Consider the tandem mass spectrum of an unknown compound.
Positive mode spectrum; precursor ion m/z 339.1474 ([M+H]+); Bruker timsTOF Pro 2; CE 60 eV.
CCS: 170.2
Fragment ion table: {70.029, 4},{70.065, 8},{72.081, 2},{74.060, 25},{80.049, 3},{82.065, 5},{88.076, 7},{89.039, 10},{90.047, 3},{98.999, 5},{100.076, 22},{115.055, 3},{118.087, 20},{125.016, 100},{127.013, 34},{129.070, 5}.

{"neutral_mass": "338.1397", "diagnostic_ions": "125.016 = chlorobenzyl, 100.076 = methylene-morpholinium", "formula": "C17H23ClN2O3", "groups": "alcohol; urea; benzene ring; morpholine; aryl chloride", "smiles": "C(=O)(NCC1(c2ccc(Cl)cc2)CCC1)N1CCOC(CO)C1", "name": "N-{[1-(4-chlorophenyl)cyclobutyl]methyl}-2-(hydroxymethyl)morpholine-4-carboxamide"}
